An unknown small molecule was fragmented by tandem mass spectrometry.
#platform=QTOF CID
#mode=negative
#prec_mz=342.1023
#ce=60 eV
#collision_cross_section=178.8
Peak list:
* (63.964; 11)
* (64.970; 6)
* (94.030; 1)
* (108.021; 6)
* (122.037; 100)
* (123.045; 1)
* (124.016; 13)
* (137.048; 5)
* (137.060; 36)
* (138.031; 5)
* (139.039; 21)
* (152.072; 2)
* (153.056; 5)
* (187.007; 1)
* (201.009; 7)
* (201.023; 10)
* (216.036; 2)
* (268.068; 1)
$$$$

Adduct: [M-H]-
Neutral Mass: 343.1090
Precursor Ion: C15H20NO6S-
Fragments: 201.023 C8H9O4S-; 201.009 C7H7NO4S-; 137.060 C8H9O2-; 122.037 C7H6O2-; 108.021 C6H4O2-; 64.970 HO2S-; 63.964 O2S-
Formula: C15H21NO6S
Rdbe: 6
Groups: carboxylic acid; methoxy; sulfonamide; benzene ring; piperidine
Name: 1-(3,5-dimethoxybenzenesulfonyl)-3-methylpiperidine-4-carboxylic acid
Smiles: COc1cc(OC)cc(S(=O)(=O)N2CCC(C(=O)O)C(C)C2)c1
